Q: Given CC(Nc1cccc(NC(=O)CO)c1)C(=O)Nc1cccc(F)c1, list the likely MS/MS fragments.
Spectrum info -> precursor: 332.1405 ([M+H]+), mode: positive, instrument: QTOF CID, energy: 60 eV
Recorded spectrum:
1) 147.0922(100)
2) 135.0923(71)
3) 118.0658(37)
4) 93.0579(25)
5) 119.0715(23)
6) 104.0506(14)
7) 91.0549(13)
8) 193.0979(13)
9) 132.0688(12)
10) 92.0516(11)
11) 117.0581(11)
12) 145.0770(11)
13) 120.0812(10)
14) 133.0762(10)
15) 136.0870(9)
16) 133.0527(8)
17) 134.0844(8)
18) 108.0687(7)
19) 106.0656(7)
